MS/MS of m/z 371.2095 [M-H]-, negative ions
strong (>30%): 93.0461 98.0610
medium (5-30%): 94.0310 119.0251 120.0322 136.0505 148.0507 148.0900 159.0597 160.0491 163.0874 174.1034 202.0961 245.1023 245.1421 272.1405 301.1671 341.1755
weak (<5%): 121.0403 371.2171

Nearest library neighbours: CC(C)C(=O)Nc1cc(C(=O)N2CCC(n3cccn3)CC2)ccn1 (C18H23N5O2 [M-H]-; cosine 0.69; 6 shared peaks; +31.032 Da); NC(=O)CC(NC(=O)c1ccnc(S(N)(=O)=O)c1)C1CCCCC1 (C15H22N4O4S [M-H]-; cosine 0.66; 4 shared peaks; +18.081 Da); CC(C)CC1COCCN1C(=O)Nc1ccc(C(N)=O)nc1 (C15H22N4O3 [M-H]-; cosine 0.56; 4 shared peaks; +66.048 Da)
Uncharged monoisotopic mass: 372.2161
Which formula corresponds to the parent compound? C20H28N4O3
Major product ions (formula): 245.1023 C12H13N4O2-; 148.0507 C7H6N3O-; 136.0505 C6H6N3O-; 98.0610 C5H8NO-; 93.0461 C5H5N2-
What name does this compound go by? 2-methyl-N-(4-{2-oxo-[1,4'-bipiperidine]-1'-carbonyl}pyridin-2-yl)propanamide
In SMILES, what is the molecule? CC(C)C(=O)Nc1cc(C(=O)N2CCC(N3CCCCC3=O)CC2)ccn1
Instrument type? Bruker timsTOF Pro 2
CE: 60 eV
CCS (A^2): 193.7
